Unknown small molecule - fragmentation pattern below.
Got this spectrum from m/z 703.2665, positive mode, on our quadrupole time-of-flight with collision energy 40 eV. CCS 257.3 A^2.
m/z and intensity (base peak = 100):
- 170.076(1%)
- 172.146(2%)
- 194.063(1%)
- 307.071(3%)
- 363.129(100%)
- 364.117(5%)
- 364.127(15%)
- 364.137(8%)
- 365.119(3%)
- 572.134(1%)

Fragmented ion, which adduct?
[2M+Na]+
Monoisotopic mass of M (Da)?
340.1392
Annotated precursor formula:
C30H48N8NaO2S4+
Neutral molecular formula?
C15H24N4OS2
Functional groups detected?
urea, thioether, piperazine, thiazole
Inferred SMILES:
CCSC1CCC(NC(=O)N2CCN(c3nccs3)CC2)C1
